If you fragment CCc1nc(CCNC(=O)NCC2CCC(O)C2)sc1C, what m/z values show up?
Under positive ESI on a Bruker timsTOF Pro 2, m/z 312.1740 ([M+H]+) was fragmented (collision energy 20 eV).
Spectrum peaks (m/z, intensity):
116.1080 7 C6H14NO+
154.0696 5 C8H12NS+
171.0960 11 C8H15N2S+
197.0752 100 C9H13N2OS+
312.1751 20 C15H26N3O2S+
